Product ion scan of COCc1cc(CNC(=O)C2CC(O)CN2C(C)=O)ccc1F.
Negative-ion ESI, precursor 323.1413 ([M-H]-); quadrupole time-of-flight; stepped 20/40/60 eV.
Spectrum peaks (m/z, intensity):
strong (>30%): 281.1313 323.1414
medium (5-30%): 139.0566 263.1209 305.1308
weak (<5%): 177.0584 192.0824 196.0791 222.0951
CCS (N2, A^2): 176.7
